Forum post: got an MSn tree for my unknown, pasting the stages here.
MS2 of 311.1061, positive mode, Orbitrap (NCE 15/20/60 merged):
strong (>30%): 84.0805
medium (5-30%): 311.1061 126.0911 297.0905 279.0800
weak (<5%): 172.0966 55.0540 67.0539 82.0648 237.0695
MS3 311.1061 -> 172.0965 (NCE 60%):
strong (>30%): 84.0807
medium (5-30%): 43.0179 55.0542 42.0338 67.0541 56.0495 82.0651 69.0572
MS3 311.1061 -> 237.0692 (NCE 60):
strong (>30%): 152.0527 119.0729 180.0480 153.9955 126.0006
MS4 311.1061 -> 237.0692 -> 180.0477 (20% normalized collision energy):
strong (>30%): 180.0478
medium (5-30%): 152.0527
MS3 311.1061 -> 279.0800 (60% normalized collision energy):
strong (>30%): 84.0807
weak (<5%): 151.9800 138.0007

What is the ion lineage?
C14H19N2O4S+ -(C3H6O2)-> C11H13N2O2S+ -(C2H3NO)-> C9H10NOS+
C14H19N2O4S+ -(CH4O)-> C13H15N2O3S+
Ion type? [M+H]+. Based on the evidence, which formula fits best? C14H18N2O4S. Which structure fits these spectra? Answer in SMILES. COC(=O)c1csc(NC(=O)C2(C)CCN(C(C)=O)C2)c1.
